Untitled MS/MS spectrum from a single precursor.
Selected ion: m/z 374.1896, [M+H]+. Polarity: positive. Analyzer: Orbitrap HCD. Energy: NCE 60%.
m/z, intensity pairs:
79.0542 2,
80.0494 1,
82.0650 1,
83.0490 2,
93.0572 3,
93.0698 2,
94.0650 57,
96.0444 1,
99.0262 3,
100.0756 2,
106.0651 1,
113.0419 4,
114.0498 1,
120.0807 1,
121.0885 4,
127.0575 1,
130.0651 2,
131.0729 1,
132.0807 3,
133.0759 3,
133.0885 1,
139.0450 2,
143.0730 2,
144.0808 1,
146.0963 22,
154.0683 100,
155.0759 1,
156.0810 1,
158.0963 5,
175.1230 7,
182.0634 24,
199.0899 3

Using [M+H]+, the arithmetic 374.1896 - 1.0073 gives 373.1823 Da for M.
Elemental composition C20H27N3O2S (-0.2 ppm, RDBE 9), picked from 33 formulas within 5 ppm.
Assigned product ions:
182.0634 C9H12NOS+, loss of C11H16N2O
175.1230 C11H15N2+, loss of C9H13NO2S
154.0683 C8H12NS+, loss of C12H16N2O2
146.0963 C10H12N+, loss of C10H16N2O2S
94.0650 C6H8N+, loss of C14H20N2O2S
Which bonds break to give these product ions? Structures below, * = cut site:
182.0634 *C(=O)Cc1nc(C(C)C)c(C)s1
175.1230 *N1CCC(*)(Cc2ccncc2)CC1
154.0683 *Cc1nc(C(C)C)c(C)s1
94.0650 *Cc1ccncc1
Structure: Cc1sc(CC(=O)N2CCC(O)(Cc3ccncc3)CC2)nc1C(C)C (C20H27N3O2S).
